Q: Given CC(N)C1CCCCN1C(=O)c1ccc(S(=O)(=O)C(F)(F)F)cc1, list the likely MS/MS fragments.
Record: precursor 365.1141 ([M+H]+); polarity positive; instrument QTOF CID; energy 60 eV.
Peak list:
67.0543;16 C5H7+
76.0311;12 C6H4+
84.0809;14 C5H10N+
95.0858;31 C7H11+
104.0260;100 C7H4O+
112.1123;38 C7H14N+
215.1310;28 C14H17NO+
236.9836;12 C8H4F3O3S+
CCS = 187.2
